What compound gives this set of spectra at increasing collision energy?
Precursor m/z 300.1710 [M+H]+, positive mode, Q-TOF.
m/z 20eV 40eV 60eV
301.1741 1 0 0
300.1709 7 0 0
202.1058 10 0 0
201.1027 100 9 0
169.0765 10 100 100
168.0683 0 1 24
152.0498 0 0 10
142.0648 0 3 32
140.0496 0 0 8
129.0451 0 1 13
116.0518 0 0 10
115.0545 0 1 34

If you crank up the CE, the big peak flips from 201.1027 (C12H13N2O+) to 169.0765 (C11H9N2+).
1. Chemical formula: C17H21N3O2
2. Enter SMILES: COC1CC(C(=O)N2CCCC2)N(c2ccc(C#N)cc2)C1
3. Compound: 4-[(2S,4S)-4-methoxy-2-(pyrrolidine-1-carbonyl)pyrrolidin-1-yl]benzonitrile
